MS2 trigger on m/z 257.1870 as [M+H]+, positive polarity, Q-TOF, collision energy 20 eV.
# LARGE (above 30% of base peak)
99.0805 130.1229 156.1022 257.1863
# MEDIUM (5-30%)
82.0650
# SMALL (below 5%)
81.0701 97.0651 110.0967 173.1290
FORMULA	C13H24N2O3
SMILES	C1(CN(C)C(=O)NC2CCOCC2)CCOCC1
NAME	3-methyl-1-(oxan-4-yl)-3-[(oxan-4-yl)methyl]urea
